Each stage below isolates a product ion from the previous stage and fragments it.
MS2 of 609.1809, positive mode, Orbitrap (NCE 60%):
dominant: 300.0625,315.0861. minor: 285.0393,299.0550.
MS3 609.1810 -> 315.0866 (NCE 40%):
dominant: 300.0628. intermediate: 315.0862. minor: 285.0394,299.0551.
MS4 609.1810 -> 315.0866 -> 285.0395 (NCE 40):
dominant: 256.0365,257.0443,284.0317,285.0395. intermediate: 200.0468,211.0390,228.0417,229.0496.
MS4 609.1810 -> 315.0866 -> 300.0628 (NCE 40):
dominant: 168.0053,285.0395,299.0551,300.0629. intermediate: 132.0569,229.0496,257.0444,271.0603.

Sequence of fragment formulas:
C28H33O15+ -(C11H18O9)-> C17H15O6+ -(C2H6)-> C15H9O6+
C28H33O15+ -(C11H18O9)-> C17H15O6+ -(CH3)-> C16H12O6+
Which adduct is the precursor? [M+H]+. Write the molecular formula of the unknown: C28H32O15. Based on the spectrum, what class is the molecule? Phenylpropanoids and polyketides / Isoflavonoids. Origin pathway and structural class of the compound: Shikimates and Phenylpropanoids / Isoflavonoids. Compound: Kakkalide. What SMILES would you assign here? C1(O)C(Oc2cc3occ(-c4ccc(OC)cc4)c(=O)c3c(O)c2OC)OC(COC2OCC(O)C(O)C2O)C(O)C1O.
